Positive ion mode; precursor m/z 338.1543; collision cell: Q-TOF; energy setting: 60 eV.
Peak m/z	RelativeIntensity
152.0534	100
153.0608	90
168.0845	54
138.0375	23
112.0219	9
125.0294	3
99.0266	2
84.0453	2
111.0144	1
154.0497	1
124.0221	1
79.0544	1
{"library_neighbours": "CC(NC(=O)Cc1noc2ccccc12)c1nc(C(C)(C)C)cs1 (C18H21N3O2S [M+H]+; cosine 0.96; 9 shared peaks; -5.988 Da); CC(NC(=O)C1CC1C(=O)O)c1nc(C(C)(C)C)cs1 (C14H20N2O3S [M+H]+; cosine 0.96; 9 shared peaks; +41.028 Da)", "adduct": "[M+H]+", "candidate_formulas": "C9H23N9OS2 (+1.0 ppm), C14H17F2N7O (+2.3 ppm), C16H23N3O3S (+3.0 ppm), C19H19F4N (+4.9 ppm); 46 CHNOPSFCl formulas within 10 ppm", "formula": "C16H23N3O3S", "fragments": "168.0845 C9H14NS+, 153.0608 C8H11NS+, 152.0534 C8H10NS+, 138.0375 C7H8NS+, 125.0294 C6H7NS+, 112.0219 C5H6NS+", "smiles": "CC(NC(=O)CCN1C(=O)CCC1=O)c1nc(C(C)(C)C)cs1"}
